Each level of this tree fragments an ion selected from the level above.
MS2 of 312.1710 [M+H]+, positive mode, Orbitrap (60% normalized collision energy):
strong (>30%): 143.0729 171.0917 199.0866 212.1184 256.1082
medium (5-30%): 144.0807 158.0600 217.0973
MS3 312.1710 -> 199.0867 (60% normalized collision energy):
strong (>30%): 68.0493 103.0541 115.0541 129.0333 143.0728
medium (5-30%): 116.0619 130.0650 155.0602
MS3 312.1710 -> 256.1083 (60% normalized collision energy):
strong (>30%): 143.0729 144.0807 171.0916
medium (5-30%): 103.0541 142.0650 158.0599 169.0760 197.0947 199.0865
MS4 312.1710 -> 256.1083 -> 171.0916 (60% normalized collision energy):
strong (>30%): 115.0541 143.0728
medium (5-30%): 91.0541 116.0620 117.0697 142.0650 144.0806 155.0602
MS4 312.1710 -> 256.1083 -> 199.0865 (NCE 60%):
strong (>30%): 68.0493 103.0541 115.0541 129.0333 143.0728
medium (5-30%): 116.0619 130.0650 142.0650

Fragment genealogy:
C18H22N3O2+ -(C4H8)-> C14H14N3O2+ -(C2H3NO)-> C12H11N2O+
Q: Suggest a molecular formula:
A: C18H21N3O2
Q: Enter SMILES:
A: Cn1c(=O)c2c(-c3ccccc3)n(C(C)(C)C)cc2n(C)c1=O
Q: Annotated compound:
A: 6-tert-butyl-1,3-dimethyl-5-phenyl-1H-pyrrolo[3,4-d]pyrimidine-2,4(3H,6H)-dione
